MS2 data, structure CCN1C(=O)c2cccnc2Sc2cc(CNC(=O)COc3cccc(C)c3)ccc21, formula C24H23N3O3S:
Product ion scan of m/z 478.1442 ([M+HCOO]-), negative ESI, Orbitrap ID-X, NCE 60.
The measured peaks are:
peaks = [(44.998,100),(107.050,61),(226.019,9),(273.070,6)]
